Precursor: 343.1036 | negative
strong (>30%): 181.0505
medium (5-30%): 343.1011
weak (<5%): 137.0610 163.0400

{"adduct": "[M-H]-", "neutral_mass": "344.1107", "candidate_formulas": "C15H20O9 (+0.4 ppm), C13H22F2O6S (+1.0 ppm), C15H24Cl2F2O2 (-3.7 ppm), C11H20Cl2F2N6 (+4.1 ppm); 41 CHNOPSFCl formulas within 5 ppm", "formula": "C15H20O9", "class": "Organic oxygen compounds > Organooxygen compounds > Carbohydrates and carbohydrate conjugates", "smiles": "O=C(O)CCc1cccc(O)c1OC1OC(CO)C(O)C(O)C1O", "instrument": "Orbitrap ID-X", "collision_energy": "NCE 20%"}
